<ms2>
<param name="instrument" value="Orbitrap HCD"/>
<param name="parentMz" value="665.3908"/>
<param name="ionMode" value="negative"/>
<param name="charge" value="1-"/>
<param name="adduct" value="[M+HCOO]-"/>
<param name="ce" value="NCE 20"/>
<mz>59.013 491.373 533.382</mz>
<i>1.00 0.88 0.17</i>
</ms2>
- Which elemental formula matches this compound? C35H56O9
- Deduced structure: C=C(C)C(O)CCC(C)(O)C1(O)CCC2(C)C1C(OC(C)=O)CC1C3(C)CCC(OC(=O)CC(=O)O)C(C)(C)C3CCC12C
- Organism(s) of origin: Betula pendula
